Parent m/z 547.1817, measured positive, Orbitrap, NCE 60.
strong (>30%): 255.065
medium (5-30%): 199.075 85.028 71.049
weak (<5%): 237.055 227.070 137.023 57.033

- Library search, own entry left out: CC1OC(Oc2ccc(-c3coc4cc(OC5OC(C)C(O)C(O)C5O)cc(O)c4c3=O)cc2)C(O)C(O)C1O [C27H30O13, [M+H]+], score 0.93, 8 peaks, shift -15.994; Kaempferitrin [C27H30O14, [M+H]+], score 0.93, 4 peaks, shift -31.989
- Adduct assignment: [M+H]+
- Based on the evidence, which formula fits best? C27H30O12
- Major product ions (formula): 255.065 C15H11O4+; 85.028 C4H5O2+; 71.049 C4H7O+
- Double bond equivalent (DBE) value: 13
- Assigned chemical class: Phenylpropanoids and polyketides > Isoflavonoids > Isoflavonoid O-glycosides
- Notes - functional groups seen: alcohol; glycoside; benzene ring
- Elucidated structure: CC1OC(Oc2ccc(-c3coc4cc(OC5OC(C)C(O)C(O)C5O)ccc4c3=O)cc2)C(O)C(O)C1O
- Name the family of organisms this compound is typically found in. Streptomycetaceae
